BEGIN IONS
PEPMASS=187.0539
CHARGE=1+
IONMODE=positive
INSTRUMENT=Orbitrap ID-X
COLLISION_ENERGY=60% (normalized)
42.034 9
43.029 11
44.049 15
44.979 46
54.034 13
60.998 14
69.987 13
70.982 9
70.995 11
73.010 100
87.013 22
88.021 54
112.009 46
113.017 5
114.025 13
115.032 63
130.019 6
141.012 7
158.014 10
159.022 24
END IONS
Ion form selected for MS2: [M+H]+. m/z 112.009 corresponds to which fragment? C4H4N2S+. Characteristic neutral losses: C2H4 (ethylene) to 159.022. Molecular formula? C7H10N2O2S. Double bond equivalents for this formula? 4. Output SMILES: CCNc1nc(C)c(C(=O)O)s1.
